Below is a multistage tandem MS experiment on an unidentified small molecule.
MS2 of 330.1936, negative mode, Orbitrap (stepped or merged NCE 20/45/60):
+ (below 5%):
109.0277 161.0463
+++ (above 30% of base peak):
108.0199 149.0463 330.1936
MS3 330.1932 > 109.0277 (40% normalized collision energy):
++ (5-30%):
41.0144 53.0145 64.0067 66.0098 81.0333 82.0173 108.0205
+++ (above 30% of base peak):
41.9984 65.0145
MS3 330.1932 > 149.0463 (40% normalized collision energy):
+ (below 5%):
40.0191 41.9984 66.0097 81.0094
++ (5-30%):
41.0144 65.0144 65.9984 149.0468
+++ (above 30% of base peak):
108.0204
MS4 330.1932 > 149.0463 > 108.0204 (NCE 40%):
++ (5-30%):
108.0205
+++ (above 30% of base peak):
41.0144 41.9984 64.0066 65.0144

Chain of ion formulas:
C17H24N5O2- -(C11H19NO)-> C6H5N4O- -(C2H3N)-> C4H2N3O-
Which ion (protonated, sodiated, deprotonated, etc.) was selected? [M-H]-. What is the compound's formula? C17H25N5O2. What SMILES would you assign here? CC(C)C1CCC(C(=O)NCCc2nnc3c(=O)[nH]ccn23)CC1.
